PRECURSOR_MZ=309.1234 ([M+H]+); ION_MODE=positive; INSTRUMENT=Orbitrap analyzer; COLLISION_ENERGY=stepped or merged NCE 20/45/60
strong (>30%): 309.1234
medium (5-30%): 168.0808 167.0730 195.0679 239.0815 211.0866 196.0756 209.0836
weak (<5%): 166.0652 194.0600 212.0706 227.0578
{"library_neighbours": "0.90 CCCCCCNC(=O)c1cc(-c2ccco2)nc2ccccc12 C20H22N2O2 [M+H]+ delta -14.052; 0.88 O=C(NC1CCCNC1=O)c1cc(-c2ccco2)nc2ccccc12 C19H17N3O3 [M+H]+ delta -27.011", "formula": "C18H16N2O3", "precursor_ion": "C18H17N2O3+", "fragments": "195.0679 C13H9NO+, 168.0808 C12H10N+, 167.0730 C12H9N+", "smiles": "O=C(NC1CCOC1)c1cc(-c2ccco2)nc2ccccc12"}
